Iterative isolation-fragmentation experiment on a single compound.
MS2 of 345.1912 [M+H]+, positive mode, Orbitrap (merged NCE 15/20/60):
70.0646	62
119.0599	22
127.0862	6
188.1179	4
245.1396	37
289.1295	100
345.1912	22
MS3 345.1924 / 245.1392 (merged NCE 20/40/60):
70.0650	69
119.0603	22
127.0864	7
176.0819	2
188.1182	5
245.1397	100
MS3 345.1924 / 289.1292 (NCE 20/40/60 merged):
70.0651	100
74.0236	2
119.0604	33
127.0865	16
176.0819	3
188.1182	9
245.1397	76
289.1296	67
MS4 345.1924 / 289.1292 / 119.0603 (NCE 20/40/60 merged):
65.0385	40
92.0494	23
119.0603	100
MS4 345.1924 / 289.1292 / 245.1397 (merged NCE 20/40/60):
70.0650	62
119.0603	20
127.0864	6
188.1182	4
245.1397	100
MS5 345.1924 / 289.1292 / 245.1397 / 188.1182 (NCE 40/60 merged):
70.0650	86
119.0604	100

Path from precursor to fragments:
C18H25N4O3+, minus C5H8O2 gives C13H17N4O+
C18H25N4O3+, minus C4H8 gives C14H17N4O3+, minus C7H10N2O3 gives C7H7N2+
C18H25N4O3+, minus C4H8 gives C14H17N4O3+, minus CO2 gives C13H17N4O+, minus C2H3NO gives C11H14N3+
1. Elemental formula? C18H24N4O3
2. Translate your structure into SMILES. O(C(=O)NCC(=O)N1CCC(n2cnc3ccccc32)C1)C(C)(C)C
